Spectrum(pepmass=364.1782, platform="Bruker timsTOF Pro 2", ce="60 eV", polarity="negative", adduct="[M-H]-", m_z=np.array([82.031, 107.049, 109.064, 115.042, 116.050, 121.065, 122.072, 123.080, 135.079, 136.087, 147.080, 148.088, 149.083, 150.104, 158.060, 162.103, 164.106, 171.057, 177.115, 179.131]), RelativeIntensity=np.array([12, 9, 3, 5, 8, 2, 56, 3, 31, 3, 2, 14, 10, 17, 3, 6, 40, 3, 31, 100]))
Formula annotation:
C20H23N5O2
Annotation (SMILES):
CCc1nc(C2CCN(C(=O)c3c(-c4ccccc4)noc3C)CC2)n[nH]1
